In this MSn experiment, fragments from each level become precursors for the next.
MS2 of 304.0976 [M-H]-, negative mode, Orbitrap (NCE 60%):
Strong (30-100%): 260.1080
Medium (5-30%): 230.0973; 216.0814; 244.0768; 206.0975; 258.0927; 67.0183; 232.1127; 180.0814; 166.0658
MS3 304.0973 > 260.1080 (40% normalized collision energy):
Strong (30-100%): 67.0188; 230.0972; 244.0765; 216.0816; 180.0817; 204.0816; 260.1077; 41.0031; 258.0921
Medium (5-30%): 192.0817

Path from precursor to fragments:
C19H14NO3- -(CO2)-> C18H14NO-
{"formula": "C19H15NO3", "smiles": "OC(=O)c1c2c(nc3ccccc13)C(=Cc1ccco1)CCC2"}
